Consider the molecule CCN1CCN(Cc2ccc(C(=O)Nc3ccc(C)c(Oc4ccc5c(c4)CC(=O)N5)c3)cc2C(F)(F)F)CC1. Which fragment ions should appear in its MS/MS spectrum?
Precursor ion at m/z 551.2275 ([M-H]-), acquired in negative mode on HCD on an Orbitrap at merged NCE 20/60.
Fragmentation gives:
W [<5%] at m/z 132.0450, 146.0243, 438.1187.
M [5-30%] at m/z 147.0321, 148.0400, 271.1418.
S [>30%] at m/z 279.0765, 551.2257.
